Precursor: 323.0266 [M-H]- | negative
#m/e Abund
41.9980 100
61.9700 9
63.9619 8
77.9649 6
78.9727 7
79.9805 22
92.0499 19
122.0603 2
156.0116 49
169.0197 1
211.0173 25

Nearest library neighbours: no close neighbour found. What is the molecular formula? C14H13ClN2O3S. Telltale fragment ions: 41.9980 = cyanate. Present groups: amide, sulfonamide, benzene ring, aryl chloride. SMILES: NS(=O)(=O)c1ccc(CNC(=O)c2ccccc2Cl)cc1. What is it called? 2-chloro-N-(4-sulfamoylbenzyl)benzamide. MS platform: Orbitrap ID-X. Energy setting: 60% (normalized).
